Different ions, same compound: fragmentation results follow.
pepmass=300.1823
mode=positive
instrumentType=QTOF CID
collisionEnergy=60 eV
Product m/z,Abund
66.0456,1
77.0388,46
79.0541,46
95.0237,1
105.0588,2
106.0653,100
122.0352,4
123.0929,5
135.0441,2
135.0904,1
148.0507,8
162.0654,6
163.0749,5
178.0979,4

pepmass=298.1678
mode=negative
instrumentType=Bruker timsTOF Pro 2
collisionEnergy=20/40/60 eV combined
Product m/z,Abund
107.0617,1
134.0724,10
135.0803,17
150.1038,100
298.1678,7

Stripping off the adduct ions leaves 299.1750 from 300.1823 as [M+H]+, 299.1751 from 298.1678 as [M-H]-.
Formula	C16H21N5O
Fragments	from the [M-H]- precursor, 150.1038 C8H12N3-; 134.0724 C7H8N3-
Smiles	Cc1cccc(CNC(=O)Nc2cnc(C(C)(C)C)nc2)n1
Name	1-(2-tert-butylpyrimidin-5-yl)-3-[(6-methylpyridin-2-yl)methyl]urea
